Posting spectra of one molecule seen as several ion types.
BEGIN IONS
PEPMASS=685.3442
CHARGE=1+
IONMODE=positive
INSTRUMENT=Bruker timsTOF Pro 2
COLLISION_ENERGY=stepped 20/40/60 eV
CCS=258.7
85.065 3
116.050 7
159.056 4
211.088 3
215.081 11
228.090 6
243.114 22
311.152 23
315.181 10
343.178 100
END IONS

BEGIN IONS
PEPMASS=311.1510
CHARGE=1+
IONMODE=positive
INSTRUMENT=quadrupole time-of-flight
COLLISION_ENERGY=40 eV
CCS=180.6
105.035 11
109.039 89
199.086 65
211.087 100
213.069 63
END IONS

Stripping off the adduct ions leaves 342.1685 from 685.3442 as [2M+H]+; 342.1699 from 311.1510 as [M+H-CH3OH]+.
Predicted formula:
C18H22N4O3
Top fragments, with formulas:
from the [M+H-CH3OH]+ precursor, 211.087 C13H11N2O+; 199.086 C12H11N2O+; 109.039 C5H5N2O+
Q: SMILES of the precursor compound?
COC1(c2noc(-c3ccc(CN4CCNC(=O)C4)cc3)n2)CCC1
